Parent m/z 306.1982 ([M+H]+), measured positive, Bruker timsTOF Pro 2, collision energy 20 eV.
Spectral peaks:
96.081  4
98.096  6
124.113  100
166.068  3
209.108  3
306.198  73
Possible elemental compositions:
C17H24FN3O (+1.9 ppm), C15H29FNO2P (-3.5 ppm), C9H23N9O3 (-4.8 ppm), C20H23N3 (+5.7 ppm); 13 CHNOPSFCl formulas within 10 ppm
Composition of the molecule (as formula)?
C17H24FN3O
Fragment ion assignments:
166.068 C9H9FNO+, 124.113 C8H14N+, 98.096 C6H12N+, 96.081 C6H10N+
Moieties:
amide, secondary amine, tertiary amine, benzene ring, piperidine, pyrrolidine, aryl fluoride
Top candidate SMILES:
CN1C2CCC1CC(NCCNC(=O)c1ccccc1F)C2
